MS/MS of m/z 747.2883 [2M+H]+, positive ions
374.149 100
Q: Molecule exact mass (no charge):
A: 373.1402
Q: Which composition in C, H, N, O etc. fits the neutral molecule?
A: C20H18F3N3O
Q: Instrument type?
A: Bruker timsTOF Pro 2
Q: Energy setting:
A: 20/40/60 eV combined
Q: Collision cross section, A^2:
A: 260.9
